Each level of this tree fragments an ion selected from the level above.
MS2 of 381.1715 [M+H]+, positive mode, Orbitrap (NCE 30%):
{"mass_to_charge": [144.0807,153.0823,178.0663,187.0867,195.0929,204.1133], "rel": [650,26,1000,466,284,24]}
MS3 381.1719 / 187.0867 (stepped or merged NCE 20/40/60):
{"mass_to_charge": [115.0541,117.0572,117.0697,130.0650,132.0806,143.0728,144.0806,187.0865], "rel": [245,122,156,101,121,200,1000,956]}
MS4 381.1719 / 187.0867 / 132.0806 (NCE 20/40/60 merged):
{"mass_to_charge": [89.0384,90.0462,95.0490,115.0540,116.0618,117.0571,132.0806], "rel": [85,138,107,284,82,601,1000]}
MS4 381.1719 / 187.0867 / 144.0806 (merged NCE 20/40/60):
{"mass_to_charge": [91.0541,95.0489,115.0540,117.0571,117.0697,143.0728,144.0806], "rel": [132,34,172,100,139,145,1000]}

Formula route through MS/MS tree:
C21H22FN4O2+, minus C10H11FN2O gives C11H11N2O+, minus C2HNO gives C9H10N+
C21H22FN4O2+, minus C10H11FN2O gives C11H11N2O+, minus CHNO gives C10H10N+
{"formula": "C21H21FN4O2", "smiles": "O=C(NCCc1c[nH]c2ccccc12)NC1CC(=O)N(c2ccc(F)cc2)C1"}
